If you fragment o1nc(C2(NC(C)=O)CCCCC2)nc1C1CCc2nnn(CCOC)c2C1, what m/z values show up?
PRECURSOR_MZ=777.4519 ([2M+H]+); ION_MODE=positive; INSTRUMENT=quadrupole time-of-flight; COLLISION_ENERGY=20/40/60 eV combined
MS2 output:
idx,m/z,I(rel)
1,98.096,5
2,140.108,3
3,152.108,8
4,250.131,13
5,389.230,100
